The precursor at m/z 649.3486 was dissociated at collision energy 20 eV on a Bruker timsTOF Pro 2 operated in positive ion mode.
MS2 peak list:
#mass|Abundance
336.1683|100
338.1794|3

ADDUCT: [2M+Na]+
FORMULA: C18H23N3O2
